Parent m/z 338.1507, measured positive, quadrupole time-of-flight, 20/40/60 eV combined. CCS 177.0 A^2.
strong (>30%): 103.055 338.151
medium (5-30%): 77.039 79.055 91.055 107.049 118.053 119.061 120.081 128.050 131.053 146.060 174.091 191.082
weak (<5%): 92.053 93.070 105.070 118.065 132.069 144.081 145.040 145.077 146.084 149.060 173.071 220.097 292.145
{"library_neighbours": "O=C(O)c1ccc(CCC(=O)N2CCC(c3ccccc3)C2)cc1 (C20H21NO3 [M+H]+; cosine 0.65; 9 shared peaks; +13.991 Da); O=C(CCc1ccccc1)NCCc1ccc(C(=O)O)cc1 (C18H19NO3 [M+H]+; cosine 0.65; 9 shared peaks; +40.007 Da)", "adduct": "[M+H]+", "neutral_mass": "337.1426", "formula": "C19H19N3O3", "fragments": "128.050 C9H6N+, 119.061 C7H7N2+, 103.055 C8H7+", "smiles": "O=C(CCn1cnc2ccccc21)NC(Cc1ccccc1)C(=O)O"}
